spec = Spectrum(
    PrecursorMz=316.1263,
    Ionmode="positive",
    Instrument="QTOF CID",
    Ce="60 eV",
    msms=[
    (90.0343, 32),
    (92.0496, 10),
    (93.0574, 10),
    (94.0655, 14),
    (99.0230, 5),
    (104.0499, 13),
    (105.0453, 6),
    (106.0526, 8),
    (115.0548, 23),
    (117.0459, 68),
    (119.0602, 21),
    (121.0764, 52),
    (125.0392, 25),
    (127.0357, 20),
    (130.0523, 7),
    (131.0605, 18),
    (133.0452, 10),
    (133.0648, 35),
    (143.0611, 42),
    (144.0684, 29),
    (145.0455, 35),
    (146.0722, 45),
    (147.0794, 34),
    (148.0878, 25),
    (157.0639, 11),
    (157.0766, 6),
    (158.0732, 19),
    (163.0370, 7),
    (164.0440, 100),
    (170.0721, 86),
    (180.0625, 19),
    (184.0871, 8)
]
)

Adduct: [M+H]+
Formula: C17H15F2N3O
Smiles: Cc1ccnc(N2CC(O)CC2c2ccc(F)c(F)c2)c1C#N
